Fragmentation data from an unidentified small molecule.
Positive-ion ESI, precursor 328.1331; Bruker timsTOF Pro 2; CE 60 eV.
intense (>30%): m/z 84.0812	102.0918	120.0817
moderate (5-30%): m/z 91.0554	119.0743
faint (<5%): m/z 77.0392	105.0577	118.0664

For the [M+H]+ case the neutral comes to 328.1331 - 1.0073 = 327.1258 Da.
The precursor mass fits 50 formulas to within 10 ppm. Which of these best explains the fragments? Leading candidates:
C14H18F5NO2 +0.2 ppm, 100%
C22H17NO2 -0.3 ppm, 100%
C14H21N3O4S +1.7 ppm, 100%
C17H18ClN5 +2.3 ppm, 100%
C15H17N7S -2.4 ppm, 100%
Tie-break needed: C14H21N3O4S = C22H17NO2 on fragment coverage. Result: C14H21N3O4S (+1.7 ppm, RDBE 6).
Observed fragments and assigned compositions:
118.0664 C8H8N+, loss of C6H14N2O4S
105.0577 C7H7N+, loss of C7H15N2O4S
102.0918 C5H12NO+, loss of C9H10N2O3S
91.0554 C7H7+, loss of C7H15N3O4S; benzyl/tropylium
84.0812 C5H10N+, loss of C9H12N2O4S
77.0392 C6H5+, loss of C8H17N3O4S; phenyl
Fragment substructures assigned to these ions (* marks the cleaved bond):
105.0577 *NCc1ccc(*)cc1
102.0918 *N(CCO)C1CC1
91.0554 *Cc1ccc(*)cc1
84.0812 *CCN(*)C1CC1
Identity: 3-cyclopropyl-3-(2-hydroxyethyl)-1-{[4-(methylsulfamoyl)phenyl]methyl}urea, C14H21N3O4S, structure N(CCO)(C(=O)NCc1ccc(S(=O)(=O)NC)cc1)C1CC1.
